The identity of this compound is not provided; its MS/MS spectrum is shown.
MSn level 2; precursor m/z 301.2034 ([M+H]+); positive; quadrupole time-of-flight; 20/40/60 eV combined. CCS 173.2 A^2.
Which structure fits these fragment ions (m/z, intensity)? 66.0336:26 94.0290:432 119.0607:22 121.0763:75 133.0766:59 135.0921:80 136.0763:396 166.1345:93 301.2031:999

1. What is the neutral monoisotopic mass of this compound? 300.1950
2. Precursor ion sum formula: C17H25N4O+
3. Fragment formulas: 166.1345 C9H16N3+; 136.0763 C8H10NO+; 94.0290 C5H4NO+
4. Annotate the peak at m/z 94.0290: C5H4NO+
5. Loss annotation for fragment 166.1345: C8H9NO
6. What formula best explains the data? C17H24N4O
7. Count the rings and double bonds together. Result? 8
8. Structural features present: amide, imidazole
9. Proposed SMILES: CC(C)n1cccc1C(=O)N(C)CC1CCc2nccn2C1
